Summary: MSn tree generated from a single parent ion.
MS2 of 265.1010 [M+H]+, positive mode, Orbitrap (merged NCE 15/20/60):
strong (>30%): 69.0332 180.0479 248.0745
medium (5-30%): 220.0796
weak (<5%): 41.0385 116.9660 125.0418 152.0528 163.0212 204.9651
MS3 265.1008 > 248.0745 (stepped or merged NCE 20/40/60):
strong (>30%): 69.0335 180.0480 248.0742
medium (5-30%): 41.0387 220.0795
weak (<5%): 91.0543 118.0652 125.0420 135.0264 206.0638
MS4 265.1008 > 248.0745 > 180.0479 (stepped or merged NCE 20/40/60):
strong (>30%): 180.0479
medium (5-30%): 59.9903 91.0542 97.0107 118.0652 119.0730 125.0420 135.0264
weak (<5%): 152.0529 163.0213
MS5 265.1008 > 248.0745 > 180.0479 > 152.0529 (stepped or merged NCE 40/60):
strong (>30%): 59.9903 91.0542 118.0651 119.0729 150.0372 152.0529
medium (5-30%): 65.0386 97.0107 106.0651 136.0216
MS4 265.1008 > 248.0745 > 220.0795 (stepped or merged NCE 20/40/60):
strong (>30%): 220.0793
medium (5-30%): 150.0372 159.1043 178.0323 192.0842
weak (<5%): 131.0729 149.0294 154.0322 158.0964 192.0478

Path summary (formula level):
C13H17N2O2S+ -(H3N)-> C13H14NO2S+ -(C4H4O)-> C9H10NOS+ -(CO)-> C8H10NS+
C13H17N2O2S+ -(H3N)-> C13H14NO2S+ -(CO)-> C12H14NOS+
Formula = C13H16N2O2S
Smiles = NC(=O)c1c(NC(=O)C2CC2)sc2c1CCCC2
